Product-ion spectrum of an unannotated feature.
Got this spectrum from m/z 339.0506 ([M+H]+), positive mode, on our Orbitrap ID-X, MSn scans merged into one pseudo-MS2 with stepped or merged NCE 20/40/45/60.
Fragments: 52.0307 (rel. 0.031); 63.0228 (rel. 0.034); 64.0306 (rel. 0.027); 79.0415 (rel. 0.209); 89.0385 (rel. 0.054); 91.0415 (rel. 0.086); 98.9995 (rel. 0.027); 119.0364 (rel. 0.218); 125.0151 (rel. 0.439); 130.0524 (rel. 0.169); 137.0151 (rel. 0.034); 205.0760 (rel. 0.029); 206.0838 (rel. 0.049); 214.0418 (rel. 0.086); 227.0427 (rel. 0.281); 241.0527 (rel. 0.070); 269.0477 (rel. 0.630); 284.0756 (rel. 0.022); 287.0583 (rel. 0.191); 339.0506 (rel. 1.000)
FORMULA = C16H10ClF3N2O
SMILES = O=C(c1nc(Cc2ccc(Cl)cc2)n2ccccc12)C(F)(F)F
